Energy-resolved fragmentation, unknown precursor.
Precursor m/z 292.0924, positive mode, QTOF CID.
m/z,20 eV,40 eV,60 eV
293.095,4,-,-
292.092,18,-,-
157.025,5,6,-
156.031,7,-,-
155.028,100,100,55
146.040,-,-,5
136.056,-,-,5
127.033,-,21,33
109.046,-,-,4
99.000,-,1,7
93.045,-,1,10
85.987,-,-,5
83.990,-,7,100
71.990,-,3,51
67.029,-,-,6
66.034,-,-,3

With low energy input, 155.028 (C6H7N2OS+) is the prominent product ion; with high energy input, 83.990 (C3H2NS+) is.
Adduct	[M+H]+
Fragments	155.028 C6H7N2OS+, 127.033 C5H7N2S+, 83.990 C3H2NS+
Formula	C14H14FN3OS
Smiles	CCNc1nc(C(=O)N2CCc3c(F)cccc32)cs1
Name	N-ethyl-4-(4-fluoro-2,3-dihydro-1H-indole-1-carbonyl)-1,3-thiazol-2-amine
